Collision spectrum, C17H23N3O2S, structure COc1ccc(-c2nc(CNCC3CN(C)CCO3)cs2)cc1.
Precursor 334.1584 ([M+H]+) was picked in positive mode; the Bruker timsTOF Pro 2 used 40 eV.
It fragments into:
BEGIN PEAKS
70.995 = 4
134.061 = 30
177.038 = 9
204.048 = 100 C11H10NOS+
END PEAKS
